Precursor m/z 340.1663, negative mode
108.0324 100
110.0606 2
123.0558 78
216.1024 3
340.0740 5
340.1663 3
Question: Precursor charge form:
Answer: [M-H]-
Question: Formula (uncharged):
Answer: C19H23N3O3
Question: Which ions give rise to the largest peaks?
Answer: 123.0558 C6H7N2O-; 108.0324 C5H4N2O-
Question: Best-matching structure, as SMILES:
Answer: COc1ccc(NC(=O)NC(CC2CCOC2)c2ccccc2)cn1
Question: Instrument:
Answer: Orbitrap ID-X
Question: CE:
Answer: stepped or merged NCE 20/30/60
